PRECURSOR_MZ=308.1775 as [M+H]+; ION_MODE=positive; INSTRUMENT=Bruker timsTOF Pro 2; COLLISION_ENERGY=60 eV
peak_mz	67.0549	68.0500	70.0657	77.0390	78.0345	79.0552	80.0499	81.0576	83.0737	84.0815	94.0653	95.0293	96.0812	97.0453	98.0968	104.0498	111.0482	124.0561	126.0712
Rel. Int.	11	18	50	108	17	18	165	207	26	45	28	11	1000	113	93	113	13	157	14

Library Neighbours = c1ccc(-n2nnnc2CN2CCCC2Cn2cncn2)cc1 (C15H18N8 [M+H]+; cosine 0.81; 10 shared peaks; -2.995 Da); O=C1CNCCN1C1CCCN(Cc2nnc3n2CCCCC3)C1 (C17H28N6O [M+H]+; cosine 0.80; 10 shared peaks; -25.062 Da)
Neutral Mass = 307.1696
Candidate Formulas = C16H22FN3O2 (+2.0 ppm), C15H27ClFNO2 (-3.9 ppm), C11H25N5O3S (+7.9 ppm), C13H26FN3O2S (-9.0 ppm); 16 CHNOPSFCl formulas within 10 ppm
Formula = C16H22FN3O2
Fragments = 124.0561 C7H7FN+; 104.0498 C7H6N+; 98.0968 C6H12N+; 97.0453 C6H6F+; 96.0812 C6H10N+; 81.0576 C5H7N+; 80.0499 C5H6N+; 77.0390 C6H5+
Diagnostic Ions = 77.0390 = phenyl, 70.0657 = pyrrolinium (proline/pyrrolidine immonium)
Smiles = CN1CCC(CN(C)C(=O)C(=O)Nc2cccc(C)c2F)C1
